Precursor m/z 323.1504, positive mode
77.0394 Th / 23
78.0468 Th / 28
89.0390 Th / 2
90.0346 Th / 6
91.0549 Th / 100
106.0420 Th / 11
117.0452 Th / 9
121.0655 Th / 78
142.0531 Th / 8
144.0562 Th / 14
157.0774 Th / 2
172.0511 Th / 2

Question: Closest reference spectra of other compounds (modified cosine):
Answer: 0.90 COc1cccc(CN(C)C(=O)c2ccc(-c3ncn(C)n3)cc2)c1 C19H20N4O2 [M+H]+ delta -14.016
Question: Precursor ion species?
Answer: [M+H]+
Question: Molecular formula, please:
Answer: C18H18N4O2
Question: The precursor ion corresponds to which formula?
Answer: C18H19N4O2+
Question: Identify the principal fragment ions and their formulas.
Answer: 144.0562 C8H6N3+; 121.0655 C8H9O+; 91.0549 C7H7+; 78.0468 C6H6+; 77.0394 C6H5+
Question: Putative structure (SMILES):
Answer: COc1cccc(CN(C)C(=O)c2ccc(-c3ncn[nH]3)cc2)c1
Question: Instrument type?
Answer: Bruker timsTOF Pro 2
Question: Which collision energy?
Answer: 60 eV
Question: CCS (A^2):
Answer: 182.0
